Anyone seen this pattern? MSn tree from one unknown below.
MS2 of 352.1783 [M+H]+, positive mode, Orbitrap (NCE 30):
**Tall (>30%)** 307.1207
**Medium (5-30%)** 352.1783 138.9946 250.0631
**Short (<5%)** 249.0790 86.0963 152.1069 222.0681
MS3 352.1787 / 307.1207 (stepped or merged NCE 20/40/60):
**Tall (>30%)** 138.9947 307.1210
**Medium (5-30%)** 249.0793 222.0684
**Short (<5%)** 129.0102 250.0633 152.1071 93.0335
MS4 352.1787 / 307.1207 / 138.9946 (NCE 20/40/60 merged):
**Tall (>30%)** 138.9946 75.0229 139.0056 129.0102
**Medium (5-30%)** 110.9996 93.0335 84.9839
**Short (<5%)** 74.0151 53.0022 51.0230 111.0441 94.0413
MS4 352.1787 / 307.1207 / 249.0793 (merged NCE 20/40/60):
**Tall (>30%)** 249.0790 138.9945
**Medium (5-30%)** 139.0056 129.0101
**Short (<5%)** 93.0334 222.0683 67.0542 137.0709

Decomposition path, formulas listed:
C18H27ClN3O2+, minus C2H7N gives C16H20ClN2O2+, minus C9H16N2O gives C7H4ClO+
C18H27ClN3O2+, minus C2H7N gives C16H20ClN2O2+, minus C3H6O gives C13H14ClN2O+
Q: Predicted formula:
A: C18H26ClN3O2
Q: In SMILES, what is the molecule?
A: CN(C)CCCNC(=O)C1CCN(C(=O)c2ccccc2Cl)CC1
